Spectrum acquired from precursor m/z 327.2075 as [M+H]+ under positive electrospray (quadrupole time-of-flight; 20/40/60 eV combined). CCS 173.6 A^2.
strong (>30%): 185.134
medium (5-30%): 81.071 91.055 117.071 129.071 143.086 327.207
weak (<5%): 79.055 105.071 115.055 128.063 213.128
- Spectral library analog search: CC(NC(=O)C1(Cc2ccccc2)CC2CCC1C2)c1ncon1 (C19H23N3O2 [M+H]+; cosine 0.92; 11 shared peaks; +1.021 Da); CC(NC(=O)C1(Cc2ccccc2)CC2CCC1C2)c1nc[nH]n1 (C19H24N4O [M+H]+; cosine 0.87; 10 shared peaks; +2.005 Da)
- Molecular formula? C20H26N2O2
- Molecular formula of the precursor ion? C20H27N2O2+
- What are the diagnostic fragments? 91.055 = benzyl/tropylium
- Sum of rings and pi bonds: 9
- Predicted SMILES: NC(=O)C1CCN(C(=O)C2(Cc3ccccc3)CC3CCC2C3)C1
- Best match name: 1-{2-benzylbicyclo[2.2.1]heptane-2-carbonyl}pyrrolidine-3-carboxamide
